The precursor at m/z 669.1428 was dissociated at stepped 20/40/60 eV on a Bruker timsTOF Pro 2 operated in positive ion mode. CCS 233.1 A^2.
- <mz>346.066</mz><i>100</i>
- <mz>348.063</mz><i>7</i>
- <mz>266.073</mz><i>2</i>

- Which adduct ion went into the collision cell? [2M+Na]+
- Provide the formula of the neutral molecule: C14H17N3O2S2
- Ion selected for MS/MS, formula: C28H34N6NaO4S4+
- Unsaturation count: 8
- Structure, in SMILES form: CC1(NCc2csc(-c3ccccn3)n2)CCS(=O)(=O)C1
- Any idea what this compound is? 3-methyl-3-({[2-(pyridin-2-yl)-1,3-thiazol-4-yl]methyl}amino)-1lambda6-thiolane-1,1-dione
